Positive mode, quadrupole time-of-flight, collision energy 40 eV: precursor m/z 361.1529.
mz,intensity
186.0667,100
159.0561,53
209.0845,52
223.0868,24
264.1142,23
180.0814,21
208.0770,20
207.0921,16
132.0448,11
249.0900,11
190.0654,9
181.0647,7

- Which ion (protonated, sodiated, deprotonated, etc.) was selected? [M+H]+
- What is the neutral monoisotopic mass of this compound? 360.1447
- Which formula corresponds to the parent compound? C18H16N8O
- Assigned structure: c1cccc(Cn2cncn2)c1C(=O)Nc1cccc(-n2nnnc2C)c1
- Name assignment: N-[3-(5-methyl-1H-1,2,3,4-tetrazol-1-yl)phenyl]-2-[(1H-1,2,4-triazol-1-yl)methyl]benzamide
